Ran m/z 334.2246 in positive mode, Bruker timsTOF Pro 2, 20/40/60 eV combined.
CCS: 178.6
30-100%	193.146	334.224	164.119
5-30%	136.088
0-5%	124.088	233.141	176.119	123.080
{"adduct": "[M+H]+", "precursor_ion": "C17H28N5O2+", "fragments": "233.141 C12H17N4O+; 193.146 C10H17N4+; 164.119 C9H14N3+; 136.088 C7H10N3+; 124.088 C6H10N3+", "formula": "C17H27N5O2", "smiles": "CC(C)(C)C(=O)NCC(=O)N1CCCC(c2nnc3n2CCC3)C1"}
